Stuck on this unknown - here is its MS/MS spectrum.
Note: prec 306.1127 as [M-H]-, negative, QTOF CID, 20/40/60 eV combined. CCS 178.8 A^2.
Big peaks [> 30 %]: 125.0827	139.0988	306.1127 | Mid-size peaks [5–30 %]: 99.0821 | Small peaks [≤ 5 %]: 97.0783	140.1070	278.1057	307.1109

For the [M-H]- case the neutral comes to 306.1127 + 1.0073 = 307.1200 Da.
formula_candidates=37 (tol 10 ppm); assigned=C14H18ClN5O; error=0.0 ppm; rdbe=8
Peak-by-peak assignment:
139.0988 C6H11N4-, loss of C8H6ClNO
125.0827 C5H9N4-, loss of C9H8ClNO
Bond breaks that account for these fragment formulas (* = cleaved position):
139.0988 *Cn1nnnc1C(C)(C)C
125.0827 *n1nnnc1C(C)(C)C
Answer: C14H18ClN5O, Cc1ccc(NC(=O)Cn2nnnc2C(C)(C)C)c(Cl)c1
